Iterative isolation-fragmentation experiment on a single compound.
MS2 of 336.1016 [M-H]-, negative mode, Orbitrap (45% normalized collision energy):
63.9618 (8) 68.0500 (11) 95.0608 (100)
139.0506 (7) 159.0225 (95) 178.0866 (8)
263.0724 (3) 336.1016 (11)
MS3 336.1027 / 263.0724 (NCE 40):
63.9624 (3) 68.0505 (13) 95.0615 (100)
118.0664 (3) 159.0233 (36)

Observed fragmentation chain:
C15H18N3O4S-, minus C3H5O2 gives C12H13N3O2S-
{"formula": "C15H19N3O4S", "smiles": "Cc1cnn(C)c1S(=O)(=O)Nc1ccc(CCCC(=O)O)cc1"}
